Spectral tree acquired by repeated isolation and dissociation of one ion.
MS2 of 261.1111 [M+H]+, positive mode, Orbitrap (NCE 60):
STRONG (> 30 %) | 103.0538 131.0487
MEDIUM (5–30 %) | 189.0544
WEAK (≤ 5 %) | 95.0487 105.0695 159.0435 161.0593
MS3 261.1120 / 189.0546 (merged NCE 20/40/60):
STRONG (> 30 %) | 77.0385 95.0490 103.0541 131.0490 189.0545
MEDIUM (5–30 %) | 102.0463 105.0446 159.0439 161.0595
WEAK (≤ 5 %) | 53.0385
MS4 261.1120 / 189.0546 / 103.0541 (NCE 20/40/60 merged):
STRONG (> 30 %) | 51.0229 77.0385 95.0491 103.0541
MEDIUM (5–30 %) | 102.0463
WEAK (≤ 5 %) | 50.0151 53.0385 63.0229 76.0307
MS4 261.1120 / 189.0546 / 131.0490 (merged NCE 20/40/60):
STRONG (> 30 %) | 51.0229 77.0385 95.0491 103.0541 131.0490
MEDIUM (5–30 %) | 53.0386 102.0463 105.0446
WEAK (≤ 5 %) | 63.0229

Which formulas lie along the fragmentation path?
C15H17O4+, minus C4H8O gives C11H9O3+, minus C3H2O3 gives C8H7+
C15H17O4+, minus C4H8O gives C11H9O3+, minus C2H2O2 gives C9H7O+
Which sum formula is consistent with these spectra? C15H16O4. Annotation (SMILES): COc1ccc2ccc(=O)oc2c1CC(=O)C(C)C. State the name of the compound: Isomeranzin. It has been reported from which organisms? Murraya paniculata, Triphasia trifolia, Murraya exotica and 2 more.
